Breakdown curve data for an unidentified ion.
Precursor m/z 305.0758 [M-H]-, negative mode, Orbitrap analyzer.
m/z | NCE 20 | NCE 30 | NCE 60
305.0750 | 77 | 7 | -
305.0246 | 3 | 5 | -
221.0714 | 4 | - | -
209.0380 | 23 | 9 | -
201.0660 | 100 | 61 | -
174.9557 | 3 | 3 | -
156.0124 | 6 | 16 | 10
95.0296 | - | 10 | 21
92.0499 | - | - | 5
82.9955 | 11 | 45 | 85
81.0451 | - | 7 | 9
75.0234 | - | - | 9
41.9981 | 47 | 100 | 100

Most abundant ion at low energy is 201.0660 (C11H9N2O2-); at high energy it is 41.9981 (CNO-).
1. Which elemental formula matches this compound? C15H15FN2O2S
2. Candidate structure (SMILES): O=C(NCCCNC(=O)c1ccccc1F)c1cccs1
